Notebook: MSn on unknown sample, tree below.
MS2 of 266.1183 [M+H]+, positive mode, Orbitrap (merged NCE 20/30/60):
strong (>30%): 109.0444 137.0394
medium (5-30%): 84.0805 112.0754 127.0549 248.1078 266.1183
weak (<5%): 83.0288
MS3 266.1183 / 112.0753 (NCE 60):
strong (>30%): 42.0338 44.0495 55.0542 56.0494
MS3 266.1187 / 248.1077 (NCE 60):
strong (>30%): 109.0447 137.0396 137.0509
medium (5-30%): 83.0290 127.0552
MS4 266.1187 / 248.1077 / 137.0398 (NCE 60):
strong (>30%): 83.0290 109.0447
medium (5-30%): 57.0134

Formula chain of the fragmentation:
C14H17FNO3+, minus C8H7FO2 gives C6H10NO+
C14H17FNO3+, minus H2O gives C14H15FNO2+, minus C6H9NO gives C8H6FO+
1. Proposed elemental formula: C14H16FNO3
2. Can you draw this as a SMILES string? Fc1ccc(C(=O)N2CCCC(C(=O)O)C2)cc1C
